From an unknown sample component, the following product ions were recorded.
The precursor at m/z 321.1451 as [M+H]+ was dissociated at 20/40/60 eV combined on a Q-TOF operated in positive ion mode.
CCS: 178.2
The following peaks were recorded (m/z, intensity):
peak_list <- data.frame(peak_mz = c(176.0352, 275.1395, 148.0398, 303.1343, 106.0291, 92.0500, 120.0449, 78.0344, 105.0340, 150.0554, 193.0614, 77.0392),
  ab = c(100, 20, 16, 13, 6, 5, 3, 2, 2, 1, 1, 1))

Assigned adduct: [M+H]+. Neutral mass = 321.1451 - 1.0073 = 320.1378 Da.
There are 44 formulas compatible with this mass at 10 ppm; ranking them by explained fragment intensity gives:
C16H20N2O5 +1.9 ppm, 100%
C14H22F2N2O2S +2.6 ppm, 91%
C9H20N8O3S -0.3 ppm, 90%
Given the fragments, C16H20N2O5 is the most plausible formula (+1.9 ppm; RDBE 8).
My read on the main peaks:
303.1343 C16H19N2O4+, loss of water (H2O)
275.1395 C15H19N2O3+, loss of formic acid (or H2O + CO) (CH2O2)
176.0352 C9H6NO3+, loss of C7H15NO2
148.0398 C8H6NO2+, loss of C8H15NO3
120.0449 C7H6NO+, loss of C9H15NO4
106.0291 C6H4NO+, loss of C10H17NO4
92.0500 C6H6N+, loss of C10H15NO5
Fragment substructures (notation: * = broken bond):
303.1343 *C(=O)C(CC)(CC)CNC(=O)c1ccc2c(c1)OCC(=O)N2
275.1395 *C(CC)(CC)CNC(=O)c1ccc2c(c1)OCC(=O)N2
176.0352 *C(=O)c1ccc2c(c1)OCC(=O)N2
148.0398 *c1ccc2c(c1)OCC(=O)N2
This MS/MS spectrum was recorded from CCC(CC)(CNC(=O)c1ccc2c(c1)OCC(=O)N2)C(=O)O, which has the formula C16H20N2O5.
